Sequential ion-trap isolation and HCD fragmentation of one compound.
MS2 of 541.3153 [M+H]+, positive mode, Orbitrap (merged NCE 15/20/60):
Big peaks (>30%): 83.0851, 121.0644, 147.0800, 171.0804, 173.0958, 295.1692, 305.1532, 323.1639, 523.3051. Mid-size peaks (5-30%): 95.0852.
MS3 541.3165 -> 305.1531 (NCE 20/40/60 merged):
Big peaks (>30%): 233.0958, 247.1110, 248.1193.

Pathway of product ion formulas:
C32H45O7+ -(C11H24O5)-> C21H21O2+
Formula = C32H44O7
Class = Pregnane steroids
Smiles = CC(C)C(=O)OCC(=O)C12OC(C3CCCCC3)OC1CC1C3CCC4=CC(=O)C=CC4(C)C3C(O)CC12C
Name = Ciclesonide
